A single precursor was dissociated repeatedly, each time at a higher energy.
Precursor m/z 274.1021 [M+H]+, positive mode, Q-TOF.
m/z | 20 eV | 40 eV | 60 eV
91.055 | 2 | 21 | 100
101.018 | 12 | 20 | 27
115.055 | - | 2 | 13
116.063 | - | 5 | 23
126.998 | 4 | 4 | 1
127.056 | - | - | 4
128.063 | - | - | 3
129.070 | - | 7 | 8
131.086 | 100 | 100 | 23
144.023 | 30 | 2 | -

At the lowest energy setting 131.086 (C10H11+) is the base peak; at the highest, 91.055 (C7H7+) is.
Which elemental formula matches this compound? C14H15N3OS. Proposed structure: c12ccccc1CCCC2NC(=O)Nc1nccs1.
